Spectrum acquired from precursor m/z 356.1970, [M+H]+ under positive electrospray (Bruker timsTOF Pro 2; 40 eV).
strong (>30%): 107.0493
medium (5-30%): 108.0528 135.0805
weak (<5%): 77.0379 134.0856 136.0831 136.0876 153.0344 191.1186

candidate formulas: C20H25N3O3 (+0.4 ppm), C13H31ClN5O2P (-1.9 ppm), C15H34ClN3S2 (+4.1 ppm), C20H28ClF2N (+5.3 ppm); 43 CHNOPSFCl formulas within 10 ppm
formula: C20H25N3O3
fragments: 135.0805 C9H11O+, 107.0493 C7H7O+, 77.0379 C6H5+
smiles: CCOc1ccc(CN(C)CC(=O)Nc2ccc(NC(C)=O)cc2)cc1
name: N-(4-acetamidophenyl)-2-{[(4-ethoxyphenyl)methyl](methyl)amino}acetamide
